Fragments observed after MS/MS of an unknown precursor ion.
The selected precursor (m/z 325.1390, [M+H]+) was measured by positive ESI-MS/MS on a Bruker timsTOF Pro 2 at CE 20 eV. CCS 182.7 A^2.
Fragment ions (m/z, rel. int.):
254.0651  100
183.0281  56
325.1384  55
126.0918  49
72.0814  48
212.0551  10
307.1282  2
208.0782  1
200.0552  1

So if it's [M+H]+, the molecule itself is 325.1390 - 1.0073 = 324.1317 Da.
formula_candidates=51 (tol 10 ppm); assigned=C16H21FN2O2S; error=+2.9 ppm; rdbe=7
Subformula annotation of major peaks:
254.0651 C12H13FNO2S+, loss of pyrrolidine (C4H9N)
212.0551 C10H11FNOS+, loss of C6H11NO
183.0281 C9H8FOS+, loss of C7H14N2O
126.0918 C7H12NO+, loss of C9H10FNOS
72.0814 C4H10N+, loss of C12H12FNO2S
Likely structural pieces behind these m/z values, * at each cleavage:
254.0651 *C(=O)CCNC(=O)c1ccc(F)c(CSC)c1
212.0551 *CNC(=O)c1ccc(F)c(CSC)c1
183.0281 *C(=O)c1ccc(F)c(CSC)c1
126.0918 *CCC(=O)N1CCCC1
Conclusion: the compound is CSCc1cc(C(=O)NCCC(=O)N2CCCC2)ccc1F, formula C16H21FN2O2S.
